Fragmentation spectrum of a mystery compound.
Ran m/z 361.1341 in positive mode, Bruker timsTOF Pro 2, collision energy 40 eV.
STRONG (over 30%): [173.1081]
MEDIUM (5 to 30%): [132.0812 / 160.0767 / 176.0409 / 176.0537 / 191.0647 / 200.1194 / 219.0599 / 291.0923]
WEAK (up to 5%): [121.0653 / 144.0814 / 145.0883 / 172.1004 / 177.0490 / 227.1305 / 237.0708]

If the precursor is [M+H]+, then M = 361.1341 - 1.0073 = 360.1268 Da.
10 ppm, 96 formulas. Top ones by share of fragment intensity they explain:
C14H21FN4O4S +0.2 ppm, 100%
C12H15F3N8O2 -0.5 ppm, 100%
C17H20N4O3S +3.4 ppm, 100%
C15H17FN8S -3.5 ppm, 100%
While C17H20N4O3S and C12H15F3N8O2 explain an equal share of the peaks, the assignment goes to C17H20N4O3S (+3.4 ppm, RDBE 10).
Here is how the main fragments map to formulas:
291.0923 C13H15N4O2S+, loss of C4H6O
219.0599 C11H11N2OS+, loss of C6H10N2O2
191.0647 C10H11N2S+, loss of C7H10N2O3
177.0490 C9H9N2S+, loss of C8H12N2O3
176.0409 C9H8N2S+, loss of C8H13N2O3
173.1081 C11H13N2+, loss of C6H8N2O3S
172.1004 C11H12N2+, loss of C6H9N2O3S
Annotation: CCCc1nc(CS(=O)(=O)c2nccn2-c2cc(C)cc(C)c2)no1, C17H20N4O3S
